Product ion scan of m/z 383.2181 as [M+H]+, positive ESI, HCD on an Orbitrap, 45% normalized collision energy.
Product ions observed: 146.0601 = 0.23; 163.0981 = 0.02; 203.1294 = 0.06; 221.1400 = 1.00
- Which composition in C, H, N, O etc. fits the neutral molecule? C20H26N6O2
- Parent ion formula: C20H27N6O2+
- Annotated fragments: 221.1400 C11H17N4O+; 203.1294 C11H15N4+; 146.0601 C9H8NO+
- Putative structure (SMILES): COc1ccc(CNCC2CC(O)CN2c2cc(N(C)C)ncn2)cc1C#N
